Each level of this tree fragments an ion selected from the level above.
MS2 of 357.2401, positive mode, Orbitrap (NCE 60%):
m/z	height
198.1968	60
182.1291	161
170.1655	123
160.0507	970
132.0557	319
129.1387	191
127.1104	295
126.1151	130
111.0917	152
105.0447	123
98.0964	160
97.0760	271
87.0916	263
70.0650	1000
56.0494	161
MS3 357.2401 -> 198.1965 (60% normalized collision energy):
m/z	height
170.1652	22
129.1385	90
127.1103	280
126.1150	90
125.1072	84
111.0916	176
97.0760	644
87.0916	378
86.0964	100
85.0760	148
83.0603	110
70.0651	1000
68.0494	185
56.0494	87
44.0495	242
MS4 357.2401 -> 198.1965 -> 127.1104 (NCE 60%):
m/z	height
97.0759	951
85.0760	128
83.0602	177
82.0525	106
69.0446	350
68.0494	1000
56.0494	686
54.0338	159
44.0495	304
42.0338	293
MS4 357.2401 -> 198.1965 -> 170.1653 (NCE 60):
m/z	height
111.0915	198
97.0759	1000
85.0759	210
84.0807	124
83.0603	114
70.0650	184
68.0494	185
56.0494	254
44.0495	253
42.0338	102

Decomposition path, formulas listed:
C19H29N6O+ -(C8H5N3O)-> C11H24N3+ -(C5H11)-> C6H13N3+
C19H29N6O+ -(C8H5N3O)-> C11H24N3+ -(C2H4)-> C9H20N3+
What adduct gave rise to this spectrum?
[M+H]+
MolecularFormula:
C19H28N6O
Molecular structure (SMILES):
CC(C)N1CCN(C2CCN(C(=O)Nc3cnn4ccccc34)C2)CC1
